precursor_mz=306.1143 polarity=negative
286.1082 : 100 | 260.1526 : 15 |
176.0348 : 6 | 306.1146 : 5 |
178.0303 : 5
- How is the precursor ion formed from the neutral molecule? [M-H]-
- Give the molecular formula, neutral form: C16H18FNO4
- From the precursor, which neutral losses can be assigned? FH (hydrogen fluoride) to 286.1082
- SMILES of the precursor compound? C1CC1(OC(=O)c1ccc(F)c(NC(C)=O)c1)C1CCOC1
- Instrument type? Bruker timsTOF Pro 2
- Which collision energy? 20 eV
- Collision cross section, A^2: 176.5
